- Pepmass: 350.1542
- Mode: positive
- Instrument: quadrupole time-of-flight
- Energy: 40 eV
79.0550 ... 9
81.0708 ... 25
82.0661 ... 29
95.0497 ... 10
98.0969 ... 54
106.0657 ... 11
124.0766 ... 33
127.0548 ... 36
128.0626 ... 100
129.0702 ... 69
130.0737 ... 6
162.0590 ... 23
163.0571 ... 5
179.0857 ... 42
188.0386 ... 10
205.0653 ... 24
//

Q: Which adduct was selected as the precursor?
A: [M+H]+
Q: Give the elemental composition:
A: C17H23N3O3S
Q: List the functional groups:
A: sulfonamide, urea, benzene ring, piperidine, alkyne
Q: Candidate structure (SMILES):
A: C#CCC(NC(=O)N1CCC(CS(N)(=O)=O)CC1)c1ccccc1
Q: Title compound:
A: N-(1-phenylbut-3-yn-1-yl)-4-(sulfamoylmethyl)piperidine-1-carboxamide
